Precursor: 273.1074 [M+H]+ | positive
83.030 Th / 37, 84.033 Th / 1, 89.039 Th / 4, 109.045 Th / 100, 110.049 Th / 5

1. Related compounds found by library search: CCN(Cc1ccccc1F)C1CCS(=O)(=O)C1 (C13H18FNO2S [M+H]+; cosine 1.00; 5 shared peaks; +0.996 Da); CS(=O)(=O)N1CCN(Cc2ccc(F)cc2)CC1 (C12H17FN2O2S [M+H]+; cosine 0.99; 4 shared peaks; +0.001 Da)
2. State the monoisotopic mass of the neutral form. 272.0995
3. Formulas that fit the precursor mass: C13H21O2PS (+0.5 ppm), C12H17FN2O2S (+2.4 ppm), C14H18ClFO2 (+8.0 ppm); 28 CHNOPSFCl formulas within 10 ppm
4. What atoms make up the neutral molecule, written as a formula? C12H17FN2O2S
5. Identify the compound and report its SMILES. CN(C)C1CN(S(=O)(=O)Cc2cccc(F)c2)C1
6. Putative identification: 1-[(3-fluorophenyl)methanesulfonyl]-N,N-dimethylazetidin-3-amine
7. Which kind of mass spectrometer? Bruker timsTOF Pro 2
8. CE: 60 eV
9. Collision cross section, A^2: 156.1
